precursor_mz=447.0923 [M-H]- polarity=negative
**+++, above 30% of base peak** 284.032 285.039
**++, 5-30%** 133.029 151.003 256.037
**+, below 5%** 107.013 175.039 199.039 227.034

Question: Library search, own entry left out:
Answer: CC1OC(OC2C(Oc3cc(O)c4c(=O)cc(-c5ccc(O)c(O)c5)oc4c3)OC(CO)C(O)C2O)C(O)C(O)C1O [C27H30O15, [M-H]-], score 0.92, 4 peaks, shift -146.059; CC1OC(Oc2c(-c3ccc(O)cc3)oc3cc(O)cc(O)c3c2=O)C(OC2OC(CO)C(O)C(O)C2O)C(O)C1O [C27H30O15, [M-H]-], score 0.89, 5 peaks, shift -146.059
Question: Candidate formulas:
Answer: C34H12N2 (-1.1 ppm), C17H28Cl2F2N2OS2 (+1.7 ppm), C21H20O11 (-2.2 ppm), C11H20F3N8O4PS (-4.9 ppm); 175 CHNOPSFCl formulas within 5 ppm
Question: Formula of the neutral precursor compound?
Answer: C21H20O11
Question: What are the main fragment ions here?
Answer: 285.039 C15H9O6-, 284.032 C15H8O6-, 256.037 C14H8O5-, 151.003 C7H3O4-, 133.029 C8H5O2-
Question: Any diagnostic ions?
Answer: 151.003 = flavonoid A-ring RDA ion (1,3A-)
Question: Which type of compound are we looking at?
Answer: Flavonoid glycosides
Question: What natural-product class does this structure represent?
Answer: Shikimates and Phenylpropanoids; Flavonoids; Flavones
Question: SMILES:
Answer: Oc1ccc(-c2cc(=O)c3c(O)cc(OC4OC(CO)C(O)C(O)C4O)cc3o2)cc1O
Question: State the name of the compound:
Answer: Cynaroside
Question: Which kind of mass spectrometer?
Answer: Orbitrap ID-X
Question: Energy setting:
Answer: 60% (normalized)
